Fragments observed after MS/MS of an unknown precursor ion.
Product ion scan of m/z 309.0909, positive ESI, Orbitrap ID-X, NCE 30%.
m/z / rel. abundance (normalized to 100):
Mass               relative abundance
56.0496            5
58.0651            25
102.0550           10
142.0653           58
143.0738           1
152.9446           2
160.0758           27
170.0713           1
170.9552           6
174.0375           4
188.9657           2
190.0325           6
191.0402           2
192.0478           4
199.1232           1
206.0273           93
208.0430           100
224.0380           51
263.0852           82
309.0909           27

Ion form [M+H]+; neutral M computed as 309.0909 - 1.0073 = 308.0836.
35 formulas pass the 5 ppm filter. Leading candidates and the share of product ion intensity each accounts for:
C12H10F2N6O2 +1.0 ppm, 94%
C8H15F3N2O7 +1.6 ppm, 80%
C14H16N2O4S +1.8 ppm, 97%
C15H9FN6O +4.7 ppm, 75%
Alternative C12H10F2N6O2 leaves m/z 190.0325 unexplained; C14H16N2O4S annotates it as C10H8NOS+.
With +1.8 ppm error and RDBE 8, C14H16N2O4S fits the fragments better than the alternatives.
MS2 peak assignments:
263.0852 C13H15N2O2S+, loss of formic acid (or H2O + CO) (CH2O2)
208.0430 C10H10NO2S+, loss of C4H7NO2
206.0273 C10H8NO2S+, loss of C4H9NO2
190.0325 C10H8NOS+, loss of C4H9NO3
142.0653 C10H8N+, loss of C4H9NO4S
102.0550 C4H8NO2+, loss of C10H9NO2S
58.0651 C3H8N+, loss of C11H9NO4S
ID: Cc1cc(S(=O)(=O)N(C)C(C)C(=O)O)c2ncccc2c1  FORMULA: C14H16N2O4S
